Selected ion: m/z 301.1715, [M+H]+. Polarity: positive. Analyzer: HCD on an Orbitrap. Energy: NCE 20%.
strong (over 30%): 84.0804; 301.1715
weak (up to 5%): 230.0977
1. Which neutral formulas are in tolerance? C18H21FN2O (+1.4 ppm), C10H25FN4O3S (+3.6 ppm), C8H22F2N8S (-4.7 ppm), C17H26ClFO (-4.7 ppm); 10 CHNOPSFCl formulas within 5 ppm
2. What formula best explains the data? C18H21FN2O
3. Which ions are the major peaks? 84.0804 C5H10N+
4. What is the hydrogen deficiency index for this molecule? 9
5. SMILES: Cc1cc(C(=O)CN2CCCC2)c(C)n1-c1ccc(F)cc1
